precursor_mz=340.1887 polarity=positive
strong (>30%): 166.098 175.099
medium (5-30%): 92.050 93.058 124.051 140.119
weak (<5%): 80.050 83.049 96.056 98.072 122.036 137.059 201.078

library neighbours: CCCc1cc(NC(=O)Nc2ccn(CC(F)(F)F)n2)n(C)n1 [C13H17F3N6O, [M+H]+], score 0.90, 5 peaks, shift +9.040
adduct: [M+H]+
candidate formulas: C14H30FN3OS2 (0.0 ppm), C17H21N7O (+2.0 ppm), C13H29N3O5S (-4.0 ppm), C18H26FNO4 (-9.3 ppm); 34 CHNOPSFCl formulas within 10 ppm
formula: C17H21N7O
fragments: 175.099 C9H11N4+; 166.098 C8H12N3O+; 140.119 C7H14N3+; 124.051 C5H6N3O+; 92.050 C6H6N+
smiles: CCCc1cc(NC(=O)Nc2ccn(Cc3ccncc3)n2)n(C)n1
instrument: Bruker timsTOF Pro 2
collision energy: 40 eV
ccs: 182.6
